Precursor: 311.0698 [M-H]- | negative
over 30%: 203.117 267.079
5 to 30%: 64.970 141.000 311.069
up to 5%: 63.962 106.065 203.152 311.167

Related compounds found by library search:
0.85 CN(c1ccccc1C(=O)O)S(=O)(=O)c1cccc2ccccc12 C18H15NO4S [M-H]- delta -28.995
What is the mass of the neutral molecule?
312.0780
State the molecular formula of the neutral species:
C13H16N2O5S
Rings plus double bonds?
7
What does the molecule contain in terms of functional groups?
carboxylic acid; amide; sulfonamide; benzene ring; pyrrolidine
Structure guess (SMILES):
S(=O)(=O)(c1ccccc1C(=O)O)N1CCCC1C(=O)NC
MS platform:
Orbitrap ID-X
CE:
NCE 15
